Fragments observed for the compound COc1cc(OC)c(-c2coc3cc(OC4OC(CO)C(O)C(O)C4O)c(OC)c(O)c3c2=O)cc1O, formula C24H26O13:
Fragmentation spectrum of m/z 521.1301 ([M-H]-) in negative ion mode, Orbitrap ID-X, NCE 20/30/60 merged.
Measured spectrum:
High, >30%: 359.0749 [C18H15O8-], 328.0204, 343.0438 [C17H11O8-], 312.9970
Mid, 5-30%: 344.0518 [C17H12O8-], 329.0283, 521.1287 [C24H25O13-], 300.0253 [C15H8O7-], 285.0023, 136.9876, 314.0053, 506.1033 [C23H22O13-]
Low, <5%: 89.0239 [C3H5O3-], 245.0436 [C13H9O5-], 301.0337 [C15H9O7-], 273.0393 [C14H9O6-]
